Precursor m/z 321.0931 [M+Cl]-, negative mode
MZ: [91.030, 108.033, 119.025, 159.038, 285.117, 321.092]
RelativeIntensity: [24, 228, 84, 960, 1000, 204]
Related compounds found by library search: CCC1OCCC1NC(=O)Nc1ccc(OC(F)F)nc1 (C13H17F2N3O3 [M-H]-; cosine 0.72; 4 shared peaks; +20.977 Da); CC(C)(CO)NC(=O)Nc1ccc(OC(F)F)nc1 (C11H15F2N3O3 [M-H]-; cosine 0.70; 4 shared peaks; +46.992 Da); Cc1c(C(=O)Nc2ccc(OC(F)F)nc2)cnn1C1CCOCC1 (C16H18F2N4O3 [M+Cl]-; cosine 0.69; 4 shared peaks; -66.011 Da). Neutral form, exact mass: 286.1241. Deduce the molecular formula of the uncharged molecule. C12H16F2N4O2. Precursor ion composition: C12H16ClF2N4O2-. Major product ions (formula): 285.117 C12H15F2N4O2-; 159.038 C6H5F2N2O-; 119.025 C6H3N2O-. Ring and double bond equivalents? 6. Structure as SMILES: O=C(Nc1ccc(OC(F)F)nc1)NC1CCNCC1. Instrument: Bruker timsTOF Pro 2. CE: 20/40/60 eV combined. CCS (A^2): 246.7.
